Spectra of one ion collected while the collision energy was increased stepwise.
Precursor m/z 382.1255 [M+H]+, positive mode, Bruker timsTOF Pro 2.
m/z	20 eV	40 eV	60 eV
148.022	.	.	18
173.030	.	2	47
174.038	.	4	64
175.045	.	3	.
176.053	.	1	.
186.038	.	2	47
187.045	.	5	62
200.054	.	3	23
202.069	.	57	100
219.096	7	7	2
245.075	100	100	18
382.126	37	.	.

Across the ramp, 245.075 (C13H13N2OS+) is the base peak at the low end and 202.069 (C12H12NS+) at the high end.
Interpreted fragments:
245.075 C13H13N2OS+, 202.069 C12H12NS+, 200.054 C12H10NS+, 186.038 C11H8NS+, 174.038 C10H8NS+, 148.022 C8H6NS+
Assigned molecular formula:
C17H23N3O3S2
Suggested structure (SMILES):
CC(CS(C)(=O)=O)NC(=O)N1CCC(c2nc3ccccc3s2)CC1
